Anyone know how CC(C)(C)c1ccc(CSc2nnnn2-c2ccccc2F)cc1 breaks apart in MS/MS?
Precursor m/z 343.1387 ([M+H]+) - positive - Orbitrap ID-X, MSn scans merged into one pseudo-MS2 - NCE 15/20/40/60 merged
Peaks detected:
> 30 %:
91.054 117.070 132.093 147.117
5–30 %:
65.039 105.070 115.054 119.085
